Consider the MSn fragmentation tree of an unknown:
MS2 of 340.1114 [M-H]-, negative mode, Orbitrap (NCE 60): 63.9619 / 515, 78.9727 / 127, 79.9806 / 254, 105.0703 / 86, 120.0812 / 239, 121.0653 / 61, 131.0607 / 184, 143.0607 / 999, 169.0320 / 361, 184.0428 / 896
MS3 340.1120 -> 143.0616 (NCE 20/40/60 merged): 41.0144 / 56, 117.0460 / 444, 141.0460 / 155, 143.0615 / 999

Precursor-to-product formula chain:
C18H18N3O2S- -(C9H11NO2S)-> C9H7N2-
Suggest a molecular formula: C18H19N3O2S. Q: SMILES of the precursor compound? Cc1ccc(C)c(S(=O)(=O)N2CC(c3nc4ccccc4[nH]3)C2)c1.
